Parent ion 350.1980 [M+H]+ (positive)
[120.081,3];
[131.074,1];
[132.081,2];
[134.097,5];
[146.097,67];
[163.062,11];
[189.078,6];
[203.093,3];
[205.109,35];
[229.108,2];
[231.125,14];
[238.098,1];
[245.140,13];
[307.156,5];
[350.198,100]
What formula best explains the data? C20H23N5O. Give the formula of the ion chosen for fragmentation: C20H24N5O+. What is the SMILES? CC(C)c1noc(-c2ccnc(N3CCN(C)c4ccccc4C3)c2)n1. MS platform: Bruker timsTOF Pro 2. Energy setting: 20 eV. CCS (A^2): 189.8.
